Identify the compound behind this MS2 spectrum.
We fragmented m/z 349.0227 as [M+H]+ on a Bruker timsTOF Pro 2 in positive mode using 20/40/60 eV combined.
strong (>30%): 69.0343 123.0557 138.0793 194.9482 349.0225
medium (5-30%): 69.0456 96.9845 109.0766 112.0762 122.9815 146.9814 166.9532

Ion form [M+H]+; neutral M computed as 349.0227 - 1.0073 = 348.0154.
Of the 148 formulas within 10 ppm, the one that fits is C13H11ClF2N2O3S (+2.1 ppm, RDBE 8).
Explaining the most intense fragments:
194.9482 C6H2ClF2OS+, loss of C7H10N2O2
166.9532 C5H2ClF2S+, loss of C8H10N2O3
146.9814 C6H2ClF2+, loss of C7H10N2O3S
138.0793 C7H10N2O+, loss of C6H2ClF2O2S
123.0557 C6H7N2O+, loss of C7H5ClF2O2S
109.0766 C6H9N2+, loss of C7H3ClF2O3S
69.0456 C3H5N2+, loss of C10H7ClF2O3S
Possible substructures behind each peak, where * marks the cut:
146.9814 *c1c(Cl)ccc(F)c1F
138.0793 *Nc1c(C)noc1C1CC1
123.0557 *Nc1c(*)noc1C1CC1
Solution: 6-chloro-N-(5-cyclopropyl-3-methyl-1,2-oxazol-4-yl)-2,3-difluorobenzene-1-sulfonamide (C13H11ClF2N2O3S), SMILES Cc1noc(C2CC2)c1NS(=O)(=O)c1c(Cl)ccc(F)c1F.
